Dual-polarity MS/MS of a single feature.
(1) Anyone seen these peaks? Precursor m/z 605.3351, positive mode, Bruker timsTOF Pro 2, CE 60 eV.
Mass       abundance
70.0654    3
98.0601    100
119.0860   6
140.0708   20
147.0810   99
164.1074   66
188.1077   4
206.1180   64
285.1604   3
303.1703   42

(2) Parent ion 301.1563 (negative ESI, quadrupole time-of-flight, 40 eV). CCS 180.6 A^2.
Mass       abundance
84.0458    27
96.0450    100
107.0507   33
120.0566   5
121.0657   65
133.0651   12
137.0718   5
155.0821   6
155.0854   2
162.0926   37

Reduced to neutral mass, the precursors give 302.1639 from 605.3351 as [2M+H]+; 302.1636 from 301.1563 as [M-H]-.
Give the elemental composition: C17H22N2O3. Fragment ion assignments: from the [2M+H]+ precursor, 303.1703 C17H23N2O3+; 206.1180 C12H16NO2+; 164.1074 C10H14NO+; 147.0810 C10H11O+; 98.0601 C5H8NO+. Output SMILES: Cc1cccc2c1OCC(NC(=O)CC1CCCC(=O)N1)C2.
